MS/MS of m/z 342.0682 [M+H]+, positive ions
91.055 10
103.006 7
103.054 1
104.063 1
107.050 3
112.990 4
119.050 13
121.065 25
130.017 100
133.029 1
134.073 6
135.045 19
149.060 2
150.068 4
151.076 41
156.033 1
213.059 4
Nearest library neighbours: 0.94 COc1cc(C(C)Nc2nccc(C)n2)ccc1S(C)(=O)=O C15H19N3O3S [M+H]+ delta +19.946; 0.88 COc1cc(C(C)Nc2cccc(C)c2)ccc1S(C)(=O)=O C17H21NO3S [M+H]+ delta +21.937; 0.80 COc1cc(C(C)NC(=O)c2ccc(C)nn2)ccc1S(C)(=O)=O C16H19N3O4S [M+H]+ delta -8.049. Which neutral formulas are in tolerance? C11H14ClF6NO2 (-2.4 ppm), C14H16ClN3O3S (+2.4 ppm), C11H17ClF5NOS (-8.9 ppm); 106 CHNOPSFCl formulas within 10 ppm. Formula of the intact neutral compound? C14H16ClN3O3S. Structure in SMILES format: O=S(C)(=O)c1ccc(C(C)Nc2ncc(Cl)cn2)cc1OC. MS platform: Bruker timsTOF Pro 2. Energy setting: 40 eV. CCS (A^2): 178.1.
